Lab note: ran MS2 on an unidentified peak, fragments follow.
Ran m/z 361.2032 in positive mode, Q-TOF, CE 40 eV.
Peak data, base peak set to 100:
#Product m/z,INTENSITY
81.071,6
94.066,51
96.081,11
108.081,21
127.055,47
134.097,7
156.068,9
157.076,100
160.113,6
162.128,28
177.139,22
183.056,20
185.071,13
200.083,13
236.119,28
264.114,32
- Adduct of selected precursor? [M+H]+
- Write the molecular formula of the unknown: C22H24N4O
- Annotated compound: 2-(1-methyl-1H-pyrrol-2-yl)-1-(6-phenylpyridazine-4-carbonyl)azepane
- Assigned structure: Cn1cccc1C1CCCCCN1C(=O)c1cnnc(-c2ccccc2)c1
